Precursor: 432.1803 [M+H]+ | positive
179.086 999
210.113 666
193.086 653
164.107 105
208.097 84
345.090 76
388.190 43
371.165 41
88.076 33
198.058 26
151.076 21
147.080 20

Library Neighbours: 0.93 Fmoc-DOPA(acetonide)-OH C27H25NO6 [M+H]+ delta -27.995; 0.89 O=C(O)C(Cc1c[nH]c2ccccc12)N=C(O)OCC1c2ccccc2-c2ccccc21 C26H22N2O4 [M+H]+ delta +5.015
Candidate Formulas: C26H25NO5 (-0.6 ppm), C17H27FN5O5P (-0.8 ppm), C16H34NO8PS (-2.9 ppm), C20H30ClNO7 (+4.5 ppm); 73 CHNOPSFCl formulas within 5 ppm
Formula: C26H25NO5
Fragments: 210.113 C11H16NO3+, 208.097 C11H14NO3+, 193.086 C11H13O3+, 179.086 C14H11+, 164.107 C10H14NO+
Class: Organic acids and derivatives / Carboxylic acids and derivatives
Smiles: Cc1cc(O)cc(C)c1CC(NC(=O)OCC1c2ccccc2-c2ccccc21)C(=O)O
Name: Fmoc-D-2,6-Dimethyltyrosine
Instrument: Orbitrap ID-X
Collision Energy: NCE 15
